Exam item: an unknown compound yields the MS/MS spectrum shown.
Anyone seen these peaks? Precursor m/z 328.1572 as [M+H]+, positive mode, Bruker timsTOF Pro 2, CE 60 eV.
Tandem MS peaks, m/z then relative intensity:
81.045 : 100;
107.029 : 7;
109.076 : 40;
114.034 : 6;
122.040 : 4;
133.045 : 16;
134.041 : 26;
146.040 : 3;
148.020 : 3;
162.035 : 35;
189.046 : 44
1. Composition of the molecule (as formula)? C17H18FN5O
2. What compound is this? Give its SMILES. C(c1cnn(CC)c1)N(C)C(=O)c1c[nH]nc1-c1ccccc1F
